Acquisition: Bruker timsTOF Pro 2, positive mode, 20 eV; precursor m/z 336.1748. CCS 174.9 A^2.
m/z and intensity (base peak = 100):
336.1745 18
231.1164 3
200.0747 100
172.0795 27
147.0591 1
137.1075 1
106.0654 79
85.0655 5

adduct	[M+H]+
precursor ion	C17H26N3O2S+
formula	C17H25N3O2S
smiles	CN(CCc1ccncc1)C(=O)C1CSCN1C(=O)C(C)(C)C
